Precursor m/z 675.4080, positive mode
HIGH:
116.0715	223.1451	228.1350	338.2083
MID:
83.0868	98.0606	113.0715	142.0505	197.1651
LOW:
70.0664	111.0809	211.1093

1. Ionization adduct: [2M+H]+
2. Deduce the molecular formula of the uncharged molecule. C17H27N3O4
3. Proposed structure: C1CCCC(C(=O)N2CCC(NC(=O)N3CCC(C(=O)O)C3)C2)C1
4. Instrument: Bruker timsTOF Pro 2
5. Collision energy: 60 eV
6. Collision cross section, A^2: 251.4
